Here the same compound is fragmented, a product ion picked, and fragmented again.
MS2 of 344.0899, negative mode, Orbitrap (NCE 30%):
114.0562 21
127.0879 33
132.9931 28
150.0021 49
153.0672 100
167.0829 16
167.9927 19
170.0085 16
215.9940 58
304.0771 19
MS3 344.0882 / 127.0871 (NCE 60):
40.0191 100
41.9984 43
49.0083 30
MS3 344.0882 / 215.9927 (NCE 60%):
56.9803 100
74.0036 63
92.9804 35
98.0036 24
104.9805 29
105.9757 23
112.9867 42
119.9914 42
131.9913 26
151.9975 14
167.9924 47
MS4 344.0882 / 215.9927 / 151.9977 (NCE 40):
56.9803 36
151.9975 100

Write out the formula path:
C14H16F2N3O3S-, minus C8H5F2NO2S gives C6H11N2O-
{"adduct": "[M-H]-", "formula": "C14H17F2N3O3S", "smiles": "CNC(=O)C1CCCN1C(=O)CNC(=O)c1ccsc1C(F)F"}
